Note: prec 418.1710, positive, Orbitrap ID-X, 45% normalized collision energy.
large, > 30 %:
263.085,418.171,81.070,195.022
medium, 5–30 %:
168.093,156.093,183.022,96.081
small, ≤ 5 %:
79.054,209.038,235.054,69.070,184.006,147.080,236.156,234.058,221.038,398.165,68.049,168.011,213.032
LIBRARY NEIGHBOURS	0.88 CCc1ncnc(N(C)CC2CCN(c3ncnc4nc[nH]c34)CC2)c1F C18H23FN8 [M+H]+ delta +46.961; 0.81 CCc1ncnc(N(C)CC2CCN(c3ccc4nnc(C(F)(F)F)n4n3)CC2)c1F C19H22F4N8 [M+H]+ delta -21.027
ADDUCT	[M+H]+
FORMULA	C20H24FN5O2S
FRAGMENTS	263.085 C13H15N2O2S+; 195.022 C8H7N2O2S+; 168.093 C8H11FN3+; 156.093 C7H11FN3+; 81.070 C6H9+
SMILES	CCc1ncnc(N(C)CC2CCN(C3=NS(=O)(=O)c4ccccc43)CC2)c1F
